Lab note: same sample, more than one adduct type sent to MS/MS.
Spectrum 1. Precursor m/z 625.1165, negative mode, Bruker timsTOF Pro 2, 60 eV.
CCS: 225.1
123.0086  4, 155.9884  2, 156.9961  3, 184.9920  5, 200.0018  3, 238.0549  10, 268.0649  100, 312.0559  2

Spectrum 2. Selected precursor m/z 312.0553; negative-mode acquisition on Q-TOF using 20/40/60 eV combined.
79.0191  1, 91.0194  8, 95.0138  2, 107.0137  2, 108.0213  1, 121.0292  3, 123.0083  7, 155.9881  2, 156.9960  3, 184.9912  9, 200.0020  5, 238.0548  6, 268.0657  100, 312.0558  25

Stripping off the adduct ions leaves 313.0619 from 625.1165 as [2M-H]-; 313.0626 from 312.0553 as [M-H]-.
Q: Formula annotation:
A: C13H15NO6S
Q: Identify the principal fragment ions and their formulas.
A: from the [M-H]- precursor, 268.0657 C12H14NO4S-, 238.0548 C11H12NO3S-, 200.0020 C7H6NO4S-, 184.9912 C7H5O4S-, 91.0194 C6H3O-
Q: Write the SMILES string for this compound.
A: O=C(O)C1CCCN(S(=O)(=O)c2cccc3c2OCO3)C1
